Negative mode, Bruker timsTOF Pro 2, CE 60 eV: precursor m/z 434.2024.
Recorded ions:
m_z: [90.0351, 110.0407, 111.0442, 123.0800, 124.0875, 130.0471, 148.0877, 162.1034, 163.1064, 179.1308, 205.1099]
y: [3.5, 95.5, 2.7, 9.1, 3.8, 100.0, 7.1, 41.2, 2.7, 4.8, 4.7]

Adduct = [M+HCOO]-
Neutral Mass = 389.2039
Precursor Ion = C18H27F3N5O4-
Fragments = 205.1099 C10H13N4O-; 179.1308 C9H15N4-; 162.1034 C9H12N3-; 148.0877 C8H10N3-; 130.0471 C6H6F2N-
Formula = C17H26F3N5O2
Rdbe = 6
Groups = methoxy, urea, piperidine, trifluoromethyl
Smiles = COC1(C(F)(F)F)CCN(C(=O)NC2CCc3nnc(C(C)C)n3C2)CC1
